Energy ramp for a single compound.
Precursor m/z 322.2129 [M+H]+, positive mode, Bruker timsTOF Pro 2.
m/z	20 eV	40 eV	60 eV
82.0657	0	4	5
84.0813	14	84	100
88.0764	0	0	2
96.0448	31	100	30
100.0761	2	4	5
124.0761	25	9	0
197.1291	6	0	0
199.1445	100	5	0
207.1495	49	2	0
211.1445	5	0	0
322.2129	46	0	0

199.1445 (C10H19N2O2+) rules the low-energy spectrum, and 84.0813 (C5H10N+) rules the high-energy one.
Formula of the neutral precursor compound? C17H27N3O3
Structure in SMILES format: CCc1noc(C)c1CN1CCCCC1C(=O)N1CCOCC1
Name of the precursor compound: 4-{1-[(3-ethyl-5-methyl-1,2-oxazol-4-yl)methyl]piperidine-2-carbonyl}morpholine
